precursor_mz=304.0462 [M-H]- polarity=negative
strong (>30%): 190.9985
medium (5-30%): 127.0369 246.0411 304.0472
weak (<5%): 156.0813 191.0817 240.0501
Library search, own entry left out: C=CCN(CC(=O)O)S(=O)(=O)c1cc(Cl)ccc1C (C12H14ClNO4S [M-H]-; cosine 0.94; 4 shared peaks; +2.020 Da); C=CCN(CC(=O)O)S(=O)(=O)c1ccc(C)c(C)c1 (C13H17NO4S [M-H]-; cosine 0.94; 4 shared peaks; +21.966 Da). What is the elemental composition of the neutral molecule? C12H13F2NO4S. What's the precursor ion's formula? C12H12F2NO4S-. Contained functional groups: carboxylic acid, sulfonamide, benzene ring. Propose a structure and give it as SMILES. C=CCN(CC(=O)O)S(=O)(=O)c1cccc(C(F)F)c1. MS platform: Bruker timsTOF Pro 2. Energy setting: 20 eV. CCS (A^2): 160.8.
